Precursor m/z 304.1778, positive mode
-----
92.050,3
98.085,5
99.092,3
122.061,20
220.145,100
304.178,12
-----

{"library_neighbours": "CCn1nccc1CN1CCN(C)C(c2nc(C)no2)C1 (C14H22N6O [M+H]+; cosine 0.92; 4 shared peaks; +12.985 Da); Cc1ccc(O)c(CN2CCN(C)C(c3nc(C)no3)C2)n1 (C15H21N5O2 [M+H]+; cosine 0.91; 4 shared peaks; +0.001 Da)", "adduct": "[M+H]+", "formula": "C15H21N5O2", "fragments": "220.145 C12H18N3O+, 122.061 C7H8NO+, 98.085 C5H10N2+", "rdbe": "8", "smiles": "n1c(C)noc1C1CN(Cc2cccnc2OC)CCN1C", "instrument": "Bruker timsTOF Pro 2", "collision_energy": "20 eV", "ccs": "168.2"}
